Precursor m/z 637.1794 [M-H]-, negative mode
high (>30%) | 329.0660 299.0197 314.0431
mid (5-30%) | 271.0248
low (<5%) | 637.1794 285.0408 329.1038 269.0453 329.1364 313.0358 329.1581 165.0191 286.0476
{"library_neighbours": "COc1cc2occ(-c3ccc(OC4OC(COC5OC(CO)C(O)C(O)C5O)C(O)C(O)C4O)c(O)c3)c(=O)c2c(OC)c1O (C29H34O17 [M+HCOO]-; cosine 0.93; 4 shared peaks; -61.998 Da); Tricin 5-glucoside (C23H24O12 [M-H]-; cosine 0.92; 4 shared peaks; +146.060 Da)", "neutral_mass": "638.1847", "formula": "C29H34O16", "fragments": "329.0660 C17H13O7-; 314.0431 C16H10O7-; 299.0197 C15H7O7-; 271.0248 C14H7O6-", "class": "Phenylpropanoids and polyketides > Flavonoids", "smiles": "Oc1cc(OC)cc2oc(-c3ccc(OC)c(O)c3)c(OC3OC(COC4OC(C)C(O)C(O)C4O)C(O)C(O)C3O)c(=O)c12", "name": "Ombuoside", "instrument": "Orbitrap ID-X", "collision_energy": "merged NCE 20/30/60"}
